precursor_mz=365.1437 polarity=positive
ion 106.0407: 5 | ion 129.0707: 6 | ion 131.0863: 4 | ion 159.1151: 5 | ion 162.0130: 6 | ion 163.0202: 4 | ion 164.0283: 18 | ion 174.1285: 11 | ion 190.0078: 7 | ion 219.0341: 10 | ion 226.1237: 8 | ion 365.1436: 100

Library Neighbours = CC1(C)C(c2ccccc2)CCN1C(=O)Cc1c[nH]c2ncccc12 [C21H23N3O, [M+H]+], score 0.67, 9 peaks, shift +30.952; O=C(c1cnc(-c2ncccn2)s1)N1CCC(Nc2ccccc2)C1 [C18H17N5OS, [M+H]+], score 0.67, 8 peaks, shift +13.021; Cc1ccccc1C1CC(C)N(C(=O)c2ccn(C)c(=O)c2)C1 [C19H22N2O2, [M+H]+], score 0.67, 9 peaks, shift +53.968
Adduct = [M+H]+
Formula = C20H20N4OS
Fragments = 219.0341 C9H7N4OS+, 190.0078 C8H4N3OS+, 174.1285 C12H16N+, 164.0283 C7H6N3S+, 162.0130 C7H4N3S+, 131.0863 C10H11+, 129.0707 C10H9+
Smiles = CC(C)c1cccc2c1CCN(C(=O)c1cnc(-c3ncccn3)s1)C2
Instrument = Bruker timsTOF Pro 2
Collision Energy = 20/40/60 eV combined
Ccs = 193.1
